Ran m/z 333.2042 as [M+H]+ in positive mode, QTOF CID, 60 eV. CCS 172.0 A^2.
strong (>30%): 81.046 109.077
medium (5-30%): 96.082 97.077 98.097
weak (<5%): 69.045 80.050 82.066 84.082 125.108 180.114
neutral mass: 332.1961
precursor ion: C16H25N6O2+
fragments: 109.077 C6H9N2+, 98.097 C6H12N+, 97.077 C5H9N2+, 96.082 C6H10N+, 81.046 C4H5N2+
formula: C16H24N6O2
rdbe: 8
groups: lactam; secondary amine; imidazole
smiles: c1(CNC2CCCCN(Cc3nc(C)no3)C2=O)cncn1CC
name: 3-{[(1-ethyl-1H-imidazol-5-yl)methyl]amino}-1-[(3-methyl-1,2,4-oxadiazol-5-yl)methyl]azepan-2-one
